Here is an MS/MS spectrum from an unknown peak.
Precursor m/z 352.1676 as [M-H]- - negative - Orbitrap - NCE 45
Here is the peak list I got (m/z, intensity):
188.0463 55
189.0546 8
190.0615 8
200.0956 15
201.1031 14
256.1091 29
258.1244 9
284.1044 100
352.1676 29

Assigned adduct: [M-H]-. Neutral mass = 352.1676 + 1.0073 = 353.1749 Da.
My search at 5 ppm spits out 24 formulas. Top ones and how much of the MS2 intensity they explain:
C14H29Cl2N5O -0.1 ppm, 91%
C20H23N3O3 +2.6 ppm, 100%
C17H27ClF3NO +4.4 ppm, 88%
C12H27N5O5S +4.5 ppm, 94%
C16H27F3NO2P +4.9 ppm, 100%
Rather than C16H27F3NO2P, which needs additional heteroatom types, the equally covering C20H23N3O3 is selected (+2.6 ppm, RDBE 11).
The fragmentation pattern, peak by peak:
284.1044 C15H14N3O3-, loss of C5H8
258.1244 C14H16N3O2-, loss of C6H6O
256.1091 C14H14N3O2-, loss of C6H8O
201.1031 C12H13N2O-, loss of C8H9NO2
200.0956 C12H12N2O-, loss of C8H10NO2
190.0615 C9H8N3O2-, loss of C11H14O
188.0463 C9H6N3O2-, loss of C11H16O
Fragment-to-structure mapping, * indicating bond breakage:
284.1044 *n1c(=O)[nH]c2cc(C(=O)N(C)Cc3occc3C)ccc21
258.1244 *N(C)C(=O)c1ccc2c(c1)[nH]c(=O)n2C1CCCC1
256.1091 *N(C)C(=O)c1ccc2c(c1)[nH]c(=O)n2C1CCCC1
201.1031 *c1ccc2c(c1)[nH]c(=O)n2C1CCCC1
Conclusion: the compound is Cc1ccoc1CN(C)C(=O)c1ccc2c(c1)[nH]c(=O)n2C1CCCC1, formula C20H23N3O3.
